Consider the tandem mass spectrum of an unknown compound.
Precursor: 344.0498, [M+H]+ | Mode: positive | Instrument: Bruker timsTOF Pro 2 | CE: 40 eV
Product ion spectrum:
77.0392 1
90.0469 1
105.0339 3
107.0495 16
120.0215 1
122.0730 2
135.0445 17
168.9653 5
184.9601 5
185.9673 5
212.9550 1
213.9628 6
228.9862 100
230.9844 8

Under [M+H]+, neutral M equals 344.0498 - 1.0073 = 343.0425 Da.
Allowing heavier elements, C14H18BrNO4 fits at +1.8 ppm (RDBE 6).
So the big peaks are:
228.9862 C9H10BrO2+, loss of C5H9NO2
213.9628 C8H7BrO2+, loss of C6H12NO2
185.9673 C7H7BrO+, loss of C7H12NO3
184.9601 C7H6BrO+, loss of C7H13NO3
168.9653 C7H6Br+, loss of C7H13NO4
135.0445 C8H7O2+, loss of C6H12BrNO2
107.0495 C7H7O+, loss of C7H12BrNO3; hydroxybenzyl
105.0339 C7H5O+, loss of C7H14BrNO3
These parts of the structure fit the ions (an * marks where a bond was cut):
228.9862 *Cc1ccc(OC)c(OC)c1Br
213.9628 *c1ccc(OC)c(OC)c1Br
135.0445 *c1ccc(OC)c(OC)c1*
Match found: C14H18BrNO4 / COc1ccc(CN2CCCC2C(=O)O)c(Br)c1OC
